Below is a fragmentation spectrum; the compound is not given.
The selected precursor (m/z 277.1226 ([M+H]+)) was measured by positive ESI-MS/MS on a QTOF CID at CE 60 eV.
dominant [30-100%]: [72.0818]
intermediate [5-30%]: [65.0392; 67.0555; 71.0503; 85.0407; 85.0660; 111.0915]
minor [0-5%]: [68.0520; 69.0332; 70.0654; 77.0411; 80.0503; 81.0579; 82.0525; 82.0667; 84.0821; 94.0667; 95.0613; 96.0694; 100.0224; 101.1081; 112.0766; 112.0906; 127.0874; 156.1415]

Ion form [M+H]+; neutral M computed as 277.1226 - 1.0073 = 276.1153.
Taking C11H20N2O4S from the 26 candidates at 10 ppm (+3.4 ppm error, RDBE 3).
The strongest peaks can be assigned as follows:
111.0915 C6H11N2+, loss of C5H10O4S
85.0660 C5H9O+, loss of C6H12N2O3S
72.0818 C4H10N+, loss of C7H11NO4S; valine immonium
71.0503 C4H7O+, loss of C7H14N2O3S
67.0555 C5H7+, loss of C6H14N2O4S
Portions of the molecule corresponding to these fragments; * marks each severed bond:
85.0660 *CC1CCCO1
72.0818 *NCC(*)(C)C
71.0503 *C1CCCO1
Hit: N-(4,4-dimethyl-2-oxopyrrolidin-3-yl)-1-(oxolan-2-yl)methanesulfonamide, C11H20N2O4S, CC1(C)CNC(=O)C1NS(=O)(=O)CC1CCCO1
A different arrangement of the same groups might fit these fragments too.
